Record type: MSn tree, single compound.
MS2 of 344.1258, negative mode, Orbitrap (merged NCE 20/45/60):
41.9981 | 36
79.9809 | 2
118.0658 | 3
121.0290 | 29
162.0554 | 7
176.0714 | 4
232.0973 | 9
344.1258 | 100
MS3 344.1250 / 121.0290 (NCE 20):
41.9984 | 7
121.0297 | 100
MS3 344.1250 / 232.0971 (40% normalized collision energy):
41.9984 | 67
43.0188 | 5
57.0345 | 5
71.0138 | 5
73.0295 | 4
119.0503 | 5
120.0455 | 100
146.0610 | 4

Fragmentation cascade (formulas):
C17H18N3O5-, minus C10H13N3O3 gives C7H5O2-
C17H18N3O5-, minus C4H4N2O2 gives C13H14NO3-
{"adduct": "[M-H]-", "formula": "C17H19N3O5", "smiles": "CC1(c2cccc(C(=O)N3CC4COCC(C3)O4)c2)NC(=O)NC1=O"}
